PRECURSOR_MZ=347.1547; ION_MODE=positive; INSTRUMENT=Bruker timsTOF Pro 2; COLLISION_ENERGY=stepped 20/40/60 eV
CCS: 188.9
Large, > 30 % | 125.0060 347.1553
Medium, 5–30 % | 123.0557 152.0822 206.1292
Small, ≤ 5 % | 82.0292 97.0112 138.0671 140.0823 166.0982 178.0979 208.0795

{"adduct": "[M+H]+", "formula": "C17H22N4O2S", "fragments": "206.1292 C11H16N3O+; 178.0979 C9H12N3O+; 152.0822 C7H10N3O+; 125.0060 C6H5OS+; 123.0557 C6H7N2O+", "smiles": "COc1nc(C)cc(N2CCC(NC(=O)c3ccc(C)s3)CC2)n1", "name": "N-[1-(2-methoxy-6-methylpyrimidin-4-yl)piperidin-4-yl]-5-methylthiophene-2-carboxamide"}
